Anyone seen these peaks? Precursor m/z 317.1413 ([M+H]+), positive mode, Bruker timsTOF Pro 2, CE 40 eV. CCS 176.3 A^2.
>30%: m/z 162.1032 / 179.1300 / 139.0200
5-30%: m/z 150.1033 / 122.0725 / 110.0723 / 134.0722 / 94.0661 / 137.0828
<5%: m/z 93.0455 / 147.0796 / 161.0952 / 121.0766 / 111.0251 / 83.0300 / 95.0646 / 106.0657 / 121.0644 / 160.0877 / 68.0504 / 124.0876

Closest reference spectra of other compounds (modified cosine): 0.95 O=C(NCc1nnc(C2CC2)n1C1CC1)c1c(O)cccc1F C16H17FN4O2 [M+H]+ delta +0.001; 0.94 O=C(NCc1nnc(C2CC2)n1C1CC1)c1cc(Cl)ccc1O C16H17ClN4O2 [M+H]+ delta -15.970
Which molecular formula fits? C16H17FN4O2
Mass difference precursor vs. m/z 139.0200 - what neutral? C9H14N4
State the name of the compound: N-[(4,5-dicyclopropyl-4H-1,2,4-triazol-3-yl)methyl]-4-fluoro-2-hydroxybenzamide
Structure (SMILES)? O=C(NCc1nnc(C2CC2)n1C1CC1)c1ccc(F)cc1O
